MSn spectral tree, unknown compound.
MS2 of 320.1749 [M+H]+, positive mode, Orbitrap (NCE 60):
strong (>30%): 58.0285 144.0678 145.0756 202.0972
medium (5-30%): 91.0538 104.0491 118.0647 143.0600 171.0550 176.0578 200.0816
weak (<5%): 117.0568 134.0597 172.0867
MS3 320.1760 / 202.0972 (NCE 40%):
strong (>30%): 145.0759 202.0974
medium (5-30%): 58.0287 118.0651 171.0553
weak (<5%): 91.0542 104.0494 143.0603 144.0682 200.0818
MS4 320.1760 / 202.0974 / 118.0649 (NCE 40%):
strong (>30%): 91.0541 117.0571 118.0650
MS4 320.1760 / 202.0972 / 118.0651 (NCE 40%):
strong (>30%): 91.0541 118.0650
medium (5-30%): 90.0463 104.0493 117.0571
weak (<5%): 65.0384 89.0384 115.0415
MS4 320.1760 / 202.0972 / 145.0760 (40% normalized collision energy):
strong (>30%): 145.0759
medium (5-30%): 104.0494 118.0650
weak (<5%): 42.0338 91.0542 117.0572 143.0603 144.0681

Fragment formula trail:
C20H22N3O+, minus C9H10 gives C11H12N3O+, minus C3H4N2O gives C8H8N+
C20H22N3O+, minus C9H10 gives C11H12N3O+, minus C3H4N2O gives C8H8N+
C20H22N3O+, minus C9H10 gives C11H12N3O+, minus C2H3NO gives C9H9N2+
1. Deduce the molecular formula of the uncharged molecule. C20H21N3O
2. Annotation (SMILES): Cc1ccc(C(C)N(C)C(=O)c2ccc(-n3ccnc3)cc2)cc1
